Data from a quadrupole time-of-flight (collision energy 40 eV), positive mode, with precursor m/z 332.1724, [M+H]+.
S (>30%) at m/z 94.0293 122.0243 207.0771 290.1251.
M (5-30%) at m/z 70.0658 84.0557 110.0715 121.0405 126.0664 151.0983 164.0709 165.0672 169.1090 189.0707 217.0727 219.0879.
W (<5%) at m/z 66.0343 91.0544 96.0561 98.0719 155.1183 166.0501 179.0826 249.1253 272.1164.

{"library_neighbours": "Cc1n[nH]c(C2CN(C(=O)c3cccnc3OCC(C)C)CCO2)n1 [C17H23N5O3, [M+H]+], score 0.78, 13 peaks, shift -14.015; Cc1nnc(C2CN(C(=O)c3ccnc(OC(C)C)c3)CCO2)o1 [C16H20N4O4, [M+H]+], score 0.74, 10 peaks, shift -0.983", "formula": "C16H21N5O3", "fragments": "290.1251 C13H16N5O3+; 207.0771 C10H11N2O3+; 169.1090 C7H13N4O+; 122.0243 C6H4NO2+; 94.0293 C5H4NO+", "neutral_losses": "C3H6 (propene) to 290.1251", "smiles": "CC(C)Oc1cc(C(=O)N2CCOC(c3nncn3C)C2)ccn1"}
